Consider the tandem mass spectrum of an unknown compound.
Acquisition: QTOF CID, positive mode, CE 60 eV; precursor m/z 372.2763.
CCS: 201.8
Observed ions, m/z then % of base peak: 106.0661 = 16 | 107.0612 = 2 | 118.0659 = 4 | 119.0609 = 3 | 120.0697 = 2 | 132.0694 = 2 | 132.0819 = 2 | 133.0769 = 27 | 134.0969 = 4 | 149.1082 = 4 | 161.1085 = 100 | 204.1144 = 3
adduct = [M+H]+
formula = C21H33N5O
smiles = O=C(NCc1ccc(N2CCCC2)nc1)NC1CCN(CC2CCCC2)C1
name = 3-[1-(cyclopentylmethyl)pyrrolidin-3-yl]-1-{[6-(pyrrolidin-1-yl)pyridin-3-yl]methyl}urea
